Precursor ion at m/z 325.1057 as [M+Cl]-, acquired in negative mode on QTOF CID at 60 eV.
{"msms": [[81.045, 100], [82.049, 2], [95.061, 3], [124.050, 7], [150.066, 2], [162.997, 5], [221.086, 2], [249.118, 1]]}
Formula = C12H17F3N4O
Smiles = Cc1ncc(C(=O)NC2CCN(CC(F)(F)F)CC2)[nH]1
